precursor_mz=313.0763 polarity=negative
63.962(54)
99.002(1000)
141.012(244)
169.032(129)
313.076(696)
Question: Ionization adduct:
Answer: [M-H]-
Question: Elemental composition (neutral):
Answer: C15H14N4O2S
Question: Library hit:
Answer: 4-(3-phenyl-1,2,4-oxadiazol-5-yl)-N-(1,3-thiazol-2-yl)butanamide
Question: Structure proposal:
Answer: O=C(CCCc1nc(-c2ccccc2)no1)Nc1nccs1
Question: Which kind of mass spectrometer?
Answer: Orbitrap ID-X
Question: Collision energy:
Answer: 20% (normalized)
